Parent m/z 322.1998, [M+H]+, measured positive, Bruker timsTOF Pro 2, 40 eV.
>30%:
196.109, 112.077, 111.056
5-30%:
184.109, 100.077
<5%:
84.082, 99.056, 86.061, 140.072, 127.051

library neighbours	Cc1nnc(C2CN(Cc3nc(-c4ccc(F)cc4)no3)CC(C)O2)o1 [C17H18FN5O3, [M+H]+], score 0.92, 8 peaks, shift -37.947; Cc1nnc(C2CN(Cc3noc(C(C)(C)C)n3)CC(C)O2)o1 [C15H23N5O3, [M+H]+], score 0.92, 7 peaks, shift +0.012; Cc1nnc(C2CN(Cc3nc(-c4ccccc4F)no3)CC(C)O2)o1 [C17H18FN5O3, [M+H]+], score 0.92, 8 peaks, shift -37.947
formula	C14H23N7O2
fragments	196.109 C9H14N3O2+; 184.109 C8H14N3O2+; 112.077 C6H10NO+; 111.056 C5H7N2O+; 100.077 C5H10NO+
groups	tertiary amine, morpholine
smiles	c1(CN2CC(C)OC(c3nnc(C)o3)C2)nnnn1C(C)(C)C
